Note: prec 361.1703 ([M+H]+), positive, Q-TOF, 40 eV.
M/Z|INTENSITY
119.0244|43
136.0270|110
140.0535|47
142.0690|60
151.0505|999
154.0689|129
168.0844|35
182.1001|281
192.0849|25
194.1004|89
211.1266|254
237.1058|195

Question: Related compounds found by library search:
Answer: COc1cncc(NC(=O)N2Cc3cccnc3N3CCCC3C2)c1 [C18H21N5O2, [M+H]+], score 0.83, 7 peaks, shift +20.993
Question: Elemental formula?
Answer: C18H24N4O2S
Question: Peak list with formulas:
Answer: 211.1266 C11H19N2S+; 182.1001 C10H16NS+; 151.0505 C7H7N2O2+
Question: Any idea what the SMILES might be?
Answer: COc1ccc(NC(=O)N2CCCC(c3nc(C(C)C)cs3)C2)cn1
Question: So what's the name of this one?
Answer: N-(6-methoxypyridin-3-yl)-3-[4-(propan-2-yl)-1,3-thiazol-2-yl]piperidine-1-carboxamide
